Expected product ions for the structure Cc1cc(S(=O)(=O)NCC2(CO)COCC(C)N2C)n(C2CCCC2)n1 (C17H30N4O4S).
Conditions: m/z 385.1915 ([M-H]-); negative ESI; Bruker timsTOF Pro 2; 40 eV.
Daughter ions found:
abundant, 30-100%	228.0816	385.1916 [C17H29N4O4S-]	213.0698 [C9H13N2O2S-]
less abundant, 5-30%	160.0184 [C4H6N3O2S-]	81.0450 [C4H5N2-]	149.1081 [C9H13N2-]	317.1289 [C12H21N4O4S-]
low abundance, 0-5%	325.1711 [C15H25N4O2S-]
Ion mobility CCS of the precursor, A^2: 207.1
